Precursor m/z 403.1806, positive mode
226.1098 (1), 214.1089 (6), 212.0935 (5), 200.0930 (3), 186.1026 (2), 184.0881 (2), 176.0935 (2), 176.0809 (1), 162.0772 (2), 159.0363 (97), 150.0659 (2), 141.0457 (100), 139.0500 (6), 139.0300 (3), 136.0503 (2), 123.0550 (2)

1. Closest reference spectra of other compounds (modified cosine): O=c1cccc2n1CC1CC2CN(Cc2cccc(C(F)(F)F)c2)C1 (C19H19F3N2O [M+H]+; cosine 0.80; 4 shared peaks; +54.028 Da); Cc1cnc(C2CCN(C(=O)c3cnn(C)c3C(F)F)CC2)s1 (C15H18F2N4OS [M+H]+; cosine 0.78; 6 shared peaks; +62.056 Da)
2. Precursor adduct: [M+H]+
3. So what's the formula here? C18H20F2N8O
4. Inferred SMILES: Cn1cc(C(=O)N2CC3CN(c4ncnc5c4ncn5C)CC3C2)c(C(F)F)n1
5. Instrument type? Orbitrap ID-X
6. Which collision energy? NCE 60
